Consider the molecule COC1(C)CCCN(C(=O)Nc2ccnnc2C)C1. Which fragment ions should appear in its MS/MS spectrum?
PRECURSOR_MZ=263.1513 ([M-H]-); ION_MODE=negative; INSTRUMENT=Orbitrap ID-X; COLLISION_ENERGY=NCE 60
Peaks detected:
ions <- data.frame(mass_to_charge = c(41.9981, 108.0562, 134.0354, 65.9979, 65.0140, 93.0452),
  relInt = c(1000, 790, 347, 138, 120, 92),
  assignment = c("CNO-", "C5H6N3-", "C6H4N3O-", "C3NO-", "C3HN2-", "C5H5N2-"))
